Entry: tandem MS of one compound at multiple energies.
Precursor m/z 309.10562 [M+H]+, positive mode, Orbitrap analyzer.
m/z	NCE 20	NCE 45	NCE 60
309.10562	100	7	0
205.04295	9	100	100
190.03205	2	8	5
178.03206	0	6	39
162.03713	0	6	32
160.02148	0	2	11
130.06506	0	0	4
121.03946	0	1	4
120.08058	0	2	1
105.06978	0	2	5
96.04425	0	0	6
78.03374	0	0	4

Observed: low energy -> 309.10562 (C18H17N2OS+) base peak; high energy -> 205.04295 (C10H9N2OS+) base peak.
1. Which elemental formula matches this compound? C18H16N2OS
2. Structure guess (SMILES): CC(NC(=O)c1ccc(-c2cccs2)nc1)c1ccccc1
3. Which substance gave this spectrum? N-(1-PHENYLETHYL)-6-(THIOPHEN-2-YL)PYRIDINE-3-CARBOXAMIDE
